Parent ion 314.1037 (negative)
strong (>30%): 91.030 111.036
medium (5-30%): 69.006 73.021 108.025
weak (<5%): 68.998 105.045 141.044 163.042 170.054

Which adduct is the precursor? [M-H]-
Candidate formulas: C13H13F4N5 (+0.9 ppm), C11H19F2NO7 (-6.3 ppm), C14H21NO5S (-9.7 ppm); 47 CHNOPSFCl formulas within 10 ppm
What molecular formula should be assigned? C13H13F4N5
Give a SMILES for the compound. Fc1cccc(NCc2nnc3n2CC(C(F)(F)F)CC3)n1
Instrument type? Bruker timsTOF Pro 2
CE: 60 eV
Collision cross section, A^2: 165.3
